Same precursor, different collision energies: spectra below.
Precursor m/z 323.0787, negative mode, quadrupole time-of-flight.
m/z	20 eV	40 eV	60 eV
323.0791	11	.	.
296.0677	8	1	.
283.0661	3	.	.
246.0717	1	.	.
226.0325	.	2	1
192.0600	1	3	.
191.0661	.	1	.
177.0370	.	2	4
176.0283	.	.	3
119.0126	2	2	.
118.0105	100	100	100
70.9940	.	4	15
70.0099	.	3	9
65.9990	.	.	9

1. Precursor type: [M-H]-
2. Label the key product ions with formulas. 118.0105 C4H2F2NO-
3. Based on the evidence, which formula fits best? C14H14F2N4OS
4. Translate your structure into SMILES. CCc1cc2c(NCc3cc(C(F)F)on3)nc(C)nc2s1
